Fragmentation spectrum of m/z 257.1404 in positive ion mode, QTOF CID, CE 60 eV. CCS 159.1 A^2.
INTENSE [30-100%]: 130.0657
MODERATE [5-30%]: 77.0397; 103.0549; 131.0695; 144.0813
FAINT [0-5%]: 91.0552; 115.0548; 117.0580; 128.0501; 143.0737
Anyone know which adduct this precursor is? [M+H]+. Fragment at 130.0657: C9H8N+. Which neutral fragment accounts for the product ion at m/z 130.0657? C5H9N3O. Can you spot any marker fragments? 77.0397 = phenyl. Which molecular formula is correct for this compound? C14H16N4O. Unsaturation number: 9. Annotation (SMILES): O=c1nc(CN2CC3(CCC3)c3ccccc32)[nH][nH]1.
